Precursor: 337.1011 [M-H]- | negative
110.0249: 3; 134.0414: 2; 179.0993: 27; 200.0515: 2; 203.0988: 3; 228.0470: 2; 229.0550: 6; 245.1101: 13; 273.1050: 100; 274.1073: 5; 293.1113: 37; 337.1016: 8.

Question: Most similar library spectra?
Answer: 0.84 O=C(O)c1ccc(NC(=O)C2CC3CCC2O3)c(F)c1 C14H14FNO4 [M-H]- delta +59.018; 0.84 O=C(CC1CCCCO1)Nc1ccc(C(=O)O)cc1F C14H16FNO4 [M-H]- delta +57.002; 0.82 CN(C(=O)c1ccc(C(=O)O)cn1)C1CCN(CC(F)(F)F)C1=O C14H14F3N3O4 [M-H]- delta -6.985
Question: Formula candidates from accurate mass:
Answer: C16H16F2N2O4 (+1.7 ppm), C12H22ClF3O5 (-7.1 ppm), C16H17ClF2N4 (-7.7 ppm), C22H14N2O2 (+8.4 ppm); 80 CHNOPSFCl formulas within 10 ppm
Question: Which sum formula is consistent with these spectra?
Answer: C16H16F2N2O4
Question: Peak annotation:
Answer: 293.1113 C15H15F2N2O2-, 273.1050 C15H14FN2O2-, 245.1101 C14H14FN2O-, 229.0550 C13H8FNO2-, 179.0993 C10H12FN2-, 110.0249 C5H4NO2-
Question: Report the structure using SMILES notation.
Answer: CN(C)C(CNC(=O)c1cc(C(=O)O)co1)c1c(F)cccc1F
Question: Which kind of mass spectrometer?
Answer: Bruker timsTOF Pro 2
Question: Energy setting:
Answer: 20 eV
Question: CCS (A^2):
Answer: 185.7
